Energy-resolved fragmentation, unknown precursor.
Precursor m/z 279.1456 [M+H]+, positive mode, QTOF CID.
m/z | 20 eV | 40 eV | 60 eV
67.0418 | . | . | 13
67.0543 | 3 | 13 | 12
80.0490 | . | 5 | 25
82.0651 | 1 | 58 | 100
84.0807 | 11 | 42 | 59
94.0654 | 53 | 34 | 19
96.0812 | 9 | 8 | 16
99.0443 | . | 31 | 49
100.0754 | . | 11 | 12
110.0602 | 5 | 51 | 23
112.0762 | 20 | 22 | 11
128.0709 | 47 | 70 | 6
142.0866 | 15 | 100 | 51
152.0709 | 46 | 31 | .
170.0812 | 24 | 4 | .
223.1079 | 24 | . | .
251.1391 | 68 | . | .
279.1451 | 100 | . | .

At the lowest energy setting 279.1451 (C13H19N4O3+) is the base peak; at the highest, 82.0651 (C5H8N+) is.
Q: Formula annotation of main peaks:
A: 170.0812 C8H12NO3+; 152.0709 C8H10NO2+; 142.0866 C7H12NO2+; 128.0709 C6H10NO2+; 112.0762 C6H10NO+; 110.0602 C6H8NO+; 100.0754 C5H10NO+; 99.0443 C5H7O2+
Q: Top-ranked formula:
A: C13H18N4O3
Q: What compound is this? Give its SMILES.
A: O=C(O)C1CCCN(C(=O)Cn2cc(C3CC3)nn2)C1
Q: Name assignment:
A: 1-[2-(4-cyclopropyl-1H-1,2,3-triazol-1-yl)acetyl]piperidine-3-carboxylic acid
